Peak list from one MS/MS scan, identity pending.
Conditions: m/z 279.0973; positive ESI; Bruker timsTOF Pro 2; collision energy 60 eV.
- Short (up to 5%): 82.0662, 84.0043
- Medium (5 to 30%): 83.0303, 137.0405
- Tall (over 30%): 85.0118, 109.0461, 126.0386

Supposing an [M+H]+ ion, M works out to 279.0973 - 1.0073 = 278.0900 Da.
Of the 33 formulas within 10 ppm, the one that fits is C14H15FN2OS (+4.0 ppm, RDBE 8).
Can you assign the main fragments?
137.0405 C8H6FO+, loss of C6H10N2S
109.0461 C7H6F+, loss of C7H10N2OS; fluorobenzyl
Product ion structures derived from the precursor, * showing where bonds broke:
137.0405 *C(=O)c1cc(C)ccc1F
109.0461 *c1cc(C)ccc1F
Identified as Cc1ccc(F)c(C(=O)NC(C)c2csc(C)n2)c1 (molecular formula C14H15FN2OS).
Some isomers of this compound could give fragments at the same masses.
